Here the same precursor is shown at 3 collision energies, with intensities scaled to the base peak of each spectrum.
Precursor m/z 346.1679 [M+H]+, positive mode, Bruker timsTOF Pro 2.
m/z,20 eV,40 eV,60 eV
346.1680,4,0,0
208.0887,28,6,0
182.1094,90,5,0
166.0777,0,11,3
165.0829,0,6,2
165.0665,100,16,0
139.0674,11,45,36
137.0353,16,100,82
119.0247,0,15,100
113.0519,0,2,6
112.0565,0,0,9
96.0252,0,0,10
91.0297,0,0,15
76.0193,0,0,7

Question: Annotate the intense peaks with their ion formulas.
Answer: 208.0887 C10H11FN3O+, 182.1094 C9H13FN3+, 166.0777 C8H9FN3+, 165.0665 C8H9N2O2+, 139.0674 C7H8FN2+, 137.0353 C6H5N2O2+, 96.0252 C5H3FN+
Question: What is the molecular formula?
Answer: C17H20FN5O2
Question: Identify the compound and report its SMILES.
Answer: CCOc1ccc(NC(=O)N2CCN(c3ncccc3F)CC2)cn1
